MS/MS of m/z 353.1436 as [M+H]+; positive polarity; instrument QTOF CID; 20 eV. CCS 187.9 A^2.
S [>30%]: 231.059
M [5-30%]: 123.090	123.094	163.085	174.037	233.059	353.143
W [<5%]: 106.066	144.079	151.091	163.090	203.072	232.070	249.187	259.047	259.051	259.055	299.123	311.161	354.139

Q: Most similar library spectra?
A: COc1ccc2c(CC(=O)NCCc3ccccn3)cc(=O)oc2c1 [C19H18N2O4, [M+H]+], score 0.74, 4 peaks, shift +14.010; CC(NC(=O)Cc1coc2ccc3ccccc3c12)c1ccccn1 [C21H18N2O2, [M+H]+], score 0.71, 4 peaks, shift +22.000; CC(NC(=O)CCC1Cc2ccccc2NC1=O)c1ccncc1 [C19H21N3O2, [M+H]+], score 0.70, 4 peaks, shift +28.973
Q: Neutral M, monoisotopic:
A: 352.1358
Q: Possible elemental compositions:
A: C19H20N4OS (+1.5 ppm), C18H25ClN2OS (-3.7 ppm), C13H23Cl2FN6 (+5.1 ppm); 76 CHNOPSFCl formulas within 10 ppm
Q: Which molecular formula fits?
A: C19H20N4OS
Q: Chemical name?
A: 2-{[1-(2-methylphenyl)-1H-imidazol-2-yl]sulfanyl}-N-[1-(pyridin-2-yl)ethyl]acetamide
Q: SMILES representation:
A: Cc1ccccc1-n1ccnc1SCC(=O)NC(C)c1ccccn1
